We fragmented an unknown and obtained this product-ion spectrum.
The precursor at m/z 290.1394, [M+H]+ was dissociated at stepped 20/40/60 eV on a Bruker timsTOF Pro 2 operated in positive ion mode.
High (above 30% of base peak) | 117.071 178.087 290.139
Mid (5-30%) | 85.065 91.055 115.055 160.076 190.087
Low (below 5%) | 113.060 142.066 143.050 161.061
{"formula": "C16H19NO4", "smiles": "O=C(O)c1cccc2c1CCN(C(=O)C1CCCOC1)C2"}
